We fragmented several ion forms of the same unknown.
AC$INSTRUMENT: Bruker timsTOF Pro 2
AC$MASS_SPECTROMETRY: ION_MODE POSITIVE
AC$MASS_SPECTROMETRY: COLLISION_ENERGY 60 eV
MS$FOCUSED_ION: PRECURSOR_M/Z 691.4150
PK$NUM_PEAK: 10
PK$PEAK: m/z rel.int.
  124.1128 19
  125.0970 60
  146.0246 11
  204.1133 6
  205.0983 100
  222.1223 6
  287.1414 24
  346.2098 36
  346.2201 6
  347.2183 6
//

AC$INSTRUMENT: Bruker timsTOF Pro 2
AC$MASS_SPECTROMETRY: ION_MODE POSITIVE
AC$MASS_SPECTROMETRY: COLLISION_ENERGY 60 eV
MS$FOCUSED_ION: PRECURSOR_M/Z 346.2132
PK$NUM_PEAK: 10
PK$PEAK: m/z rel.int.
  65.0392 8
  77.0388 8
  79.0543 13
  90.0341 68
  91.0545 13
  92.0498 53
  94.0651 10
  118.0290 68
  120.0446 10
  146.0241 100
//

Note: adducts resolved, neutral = 345.2039 from 691.4150 as [2M+H]+; 345.2059 from 346.2132 as [M+H]+.
Assigned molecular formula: C19H27N3O3
Major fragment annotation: from the [M+H]+ precursor, 146.0241 C8H4NO2+; 118.0290 C7H4NO+; 92.0498 C6H6N+; 90.0341 C6H4N+; 79.0543 C6H7+
SMILES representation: CC(C)NC(=O)Nc1cccc(C(=O)NC2(C)CCOC2C2CC2)c1
Any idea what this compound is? N-(2-cyclopropyl-3-methyloxolan-3-yl)-3-{[(propan-2-yl)carbamoyl]amino}benzamide
